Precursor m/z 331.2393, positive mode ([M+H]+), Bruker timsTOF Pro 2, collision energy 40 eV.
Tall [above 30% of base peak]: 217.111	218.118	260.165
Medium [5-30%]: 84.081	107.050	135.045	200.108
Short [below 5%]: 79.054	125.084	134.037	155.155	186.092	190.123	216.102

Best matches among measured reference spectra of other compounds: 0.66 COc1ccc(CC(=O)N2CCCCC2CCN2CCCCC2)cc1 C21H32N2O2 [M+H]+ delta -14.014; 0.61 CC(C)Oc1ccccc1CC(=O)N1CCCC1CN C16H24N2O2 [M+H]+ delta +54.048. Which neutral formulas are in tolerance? C20H30N2O2 (+3.9 ppm), C10H28F2N8O2 (+5.1 ppm), C17H31F5 (-7.8 ppm), C15H30F4N2O (+7.9 ppm); 13 CHNOPSFCl formulas within 10 ppm. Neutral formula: C20H30N2O2. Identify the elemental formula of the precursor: C20H31N2O2+. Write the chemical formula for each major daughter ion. 260.165 C16H22NO2+; 218.118 C13H16NO2+; 217.111 C13H15NO2+; 200.108 C13H14NO+; 84.081 C5H10N+. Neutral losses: C4H9N (pyrrolidine) to 260.165. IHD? 7. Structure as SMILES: CC(C)Oc1ccccc1CC(=O)N1CCCC1CN1CCCC1.
